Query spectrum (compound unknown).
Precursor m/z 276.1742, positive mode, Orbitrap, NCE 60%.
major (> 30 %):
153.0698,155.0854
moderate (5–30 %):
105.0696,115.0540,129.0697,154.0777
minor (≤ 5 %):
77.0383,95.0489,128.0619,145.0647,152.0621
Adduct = [M+H]+
Precursor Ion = C20H22N+
Fragments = 155.0854 C12H11+; 154.0777 C12H10+; 153.0698 C12H9+
Formula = C20H21N
Rdbe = 11
Groups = secondary amine; benzene ring
Smiles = CC(NC(C)c1cccc2ccccc12)c1ccccc1
